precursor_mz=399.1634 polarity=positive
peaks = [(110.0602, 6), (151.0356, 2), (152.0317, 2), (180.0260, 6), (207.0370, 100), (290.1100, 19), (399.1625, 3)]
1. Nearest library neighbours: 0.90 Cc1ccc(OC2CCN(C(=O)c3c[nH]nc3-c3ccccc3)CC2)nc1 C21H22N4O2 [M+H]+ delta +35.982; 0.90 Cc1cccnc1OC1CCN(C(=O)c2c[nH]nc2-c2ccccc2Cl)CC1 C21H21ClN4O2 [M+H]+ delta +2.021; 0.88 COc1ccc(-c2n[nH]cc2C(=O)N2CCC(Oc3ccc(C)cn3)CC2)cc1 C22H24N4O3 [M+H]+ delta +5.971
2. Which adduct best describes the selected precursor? [M+H]+
3. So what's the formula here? C21H20F2N4O2
4. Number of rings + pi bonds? 13
5. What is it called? 2-({1-[3-(2,6-difluorophenyl)-1H-pyrazole-4-carbonyl]piperidin-4-yl}oxy)-5-methylpyridine
6. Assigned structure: Cc1ccc(OC2CCN(C(=O)c3c[nH]nc3-c3c(F)cccc3F)CC2)nc1
7. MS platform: Bruker timsTOF Pro 2
8. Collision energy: 20/40/60 eV combined
9. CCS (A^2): 186.2
